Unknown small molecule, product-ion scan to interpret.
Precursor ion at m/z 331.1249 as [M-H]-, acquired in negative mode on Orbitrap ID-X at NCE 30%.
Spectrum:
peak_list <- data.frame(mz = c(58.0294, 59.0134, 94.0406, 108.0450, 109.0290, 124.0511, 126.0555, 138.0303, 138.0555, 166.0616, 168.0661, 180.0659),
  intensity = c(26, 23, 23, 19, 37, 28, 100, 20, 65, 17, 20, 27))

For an [M-H]- ion, the uncharged species has mass 331.1249 + 1.0073 = 332.1322 Da.
Neutral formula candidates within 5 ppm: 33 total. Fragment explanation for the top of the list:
C13H21FN4O3S +1.0 ppm, 100%
C12H20N4O7 -3.1 ppm, 100%
C8H16F4N8O2 -3.2 ppm, 79%
C16H20N4O2S +4.5 ppm, 88%
Tie-break: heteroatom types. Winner C12H20N4O7 (-3.1 ppm, RDBE 5); runner-up C13H21FN4O3S needs more element kinds.
Going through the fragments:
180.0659 C9H10NO3-, loss of C3H9N3O4
138.0555 C7H8NO2-, loss of C5H11N3O5
126.0555 C6H8NO2-, loss of C6H11N3O5
124.0511 C5H6N3O-, loss of C7H13NO6
109.0290 C6H5O2-, loss of C6H14N4O5
94.0406 C4H4N3-, loss of C8H15NO7
58.0294 C2H4NO-, loss of C10H15N3O6
Candidate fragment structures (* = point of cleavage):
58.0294 *NC(C)=O
On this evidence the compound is Zanamivir (C12H20N4O7), SMILES CC(=O)NC1C(N=C(N)N)C=C(C(=O)O)OC1C(O)C(O)CO.
Which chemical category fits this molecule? Carboxylic acids and derivatives / Carboxylic acid derivatives
